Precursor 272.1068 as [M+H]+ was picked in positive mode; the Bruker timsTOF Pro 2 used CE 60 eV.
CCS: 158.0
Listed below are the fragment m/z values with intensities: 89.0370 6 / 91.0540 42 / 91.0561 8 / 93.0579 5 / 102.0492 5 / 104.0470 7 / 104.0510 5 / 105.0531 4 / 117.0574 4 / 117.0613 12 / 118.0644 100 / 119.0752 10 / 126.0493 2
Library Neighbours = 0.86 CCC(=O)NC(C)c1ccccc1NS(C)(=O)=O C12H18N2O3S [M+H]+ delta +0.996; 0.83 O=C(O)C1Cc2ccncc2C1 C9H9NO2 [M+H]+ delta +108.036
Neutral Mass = 271.0991
Candidate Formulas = C19H13NO (-0.7 ppm), C9H11F2N7O (+0.8 ppm), C11H17N3O3S (+1.7 ppm), C6H12F3N7O2 (-3.4 ppm); 27 CHNOPSFCl formulas within 10 ppm
Formula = C11H17N3O3S
Fragments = 118.0644 C8H8N+, 93.0579 C6H7N+, 91.0540 C7H7+
Diagnostic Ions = 91.0540 = benzyl/tropylium
Rdbe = 5
Smiles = C(=O)(NC)NC(C)c1ccccc1NS(C)(=O)=O
